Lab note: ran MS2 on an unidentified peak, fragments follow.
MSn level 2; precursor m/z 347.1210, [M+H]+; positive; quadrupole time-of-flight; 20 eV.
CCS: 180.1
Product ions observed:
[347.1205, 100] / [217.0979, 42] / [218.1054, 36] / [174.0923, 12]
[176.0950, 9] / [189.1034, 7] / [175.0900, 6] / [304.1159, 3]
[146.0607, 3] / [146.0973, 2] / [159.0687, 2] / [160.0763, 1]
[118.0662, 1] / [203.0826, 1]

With [M+H]+ as the ion type, we get M = 347.1210 - 1.0073 = 346.1137.
Mass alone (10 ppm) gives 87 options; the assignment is C18H16F2N2O3, error +2.4 ppm, RDBE 11.
Formulas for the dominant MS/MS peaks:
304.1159 C17H16F2NO2+, loss of isocyanic acid (CHNO)
218.1054 C12H14N2O2+, loss of C6H3F2O
Fragment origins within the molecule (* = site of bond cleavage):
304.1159 *c1cccc2c1CCCN2C(=O)COc1ccc(F)cc1F
218.1054 *CC(=O)N1CCCc2c(C(N)=O)cccc21
The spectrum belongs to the C18H16F2N2O3 compound NC(=O)c1cccc2c1CCCN2C(=O)COc1ccc(F)cc1F.
